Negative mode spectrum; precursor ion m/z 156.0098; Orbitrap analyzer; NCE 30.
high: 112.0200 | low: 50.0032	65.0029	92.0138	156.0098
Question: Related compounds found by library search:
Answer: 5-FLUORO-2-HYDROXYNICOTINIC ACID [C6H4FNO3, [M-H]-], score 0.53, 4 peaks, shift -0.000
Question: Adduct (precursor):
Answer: [M-H]-
Question: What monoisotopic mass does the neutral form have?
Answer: 157.0175
Question: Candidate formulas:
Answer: C4H6F3NS (-1.5 ppm), C3H9Cl2N3 (-1.8 ppm), C6H4FNO3 (-2.8 ppm), C9H3NO2 (+4.4 ppm)
Question: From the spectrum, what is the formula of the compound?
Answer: C6H4FNO3
Question: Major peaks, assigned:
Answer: 112.0200 C5H3FNO-
Question: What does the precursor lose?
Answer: CO2 (carbon dioxide) to 112.0200
Question: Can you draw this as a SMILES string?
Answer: O=C(O)c1c[nH]cc(F)c1=O
